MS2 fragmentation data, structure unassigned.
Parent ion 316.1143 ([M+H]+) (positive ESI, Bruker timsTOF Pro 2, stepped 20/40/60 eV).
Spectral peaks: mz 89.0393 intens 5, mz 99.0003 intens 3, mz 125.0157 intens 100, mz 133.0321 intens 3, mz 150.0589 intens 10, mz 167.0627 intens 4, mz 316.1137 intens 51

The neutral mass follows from [M+H]+ as 316.1143 - 1.0073 = 315.1070 Da.
49 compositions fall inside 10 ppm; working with C15H22ClNO2S (+3.3 ppm; RDBE 5).
Explaining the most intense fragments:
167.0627 C10H12Cl+, loss of C5H11NO2S
150.0589 C5H12NO2S+, loss of C10H11Cl
133.0321 C5H9O2S+, loss of C10H14ClN
125.0157 C7H6Cl+, loss of C8H17NO2S; chlorobenzyl
89.0393 C7H5+, loss of C8H18ClNO2S
Answer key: 3-{[2-(4-chlorophenyl)butyl]amino}-1lambda6-thiane-1,1-dione (C15H22ClNO2S); SMILES CCC(CNC1CCCS(=O)(=O)C1)c1ccc(Cl)cc1
